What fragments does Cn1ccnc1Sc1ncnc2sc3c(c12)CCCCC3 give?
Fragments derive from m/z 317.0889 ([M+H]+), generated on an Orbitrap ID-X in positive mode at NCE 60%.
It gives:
**over 30%** 108.0556, 115.0324 [C4H7N2S+], 203.0640 [C11H11N2S+]
**5 to 30%** 161.0168 [C8H5N2S+], 175.0327 [C9H7N2S+], 176.0530, 186.0372 [C11H8NS+], 210.0407, 317.0891 [C15H17N4S2+]
**up to 5%** 114.0246 [C4H6N2S+], 149.0168 [C7H5N2S+], 188.0404 [C10H8N2S+]
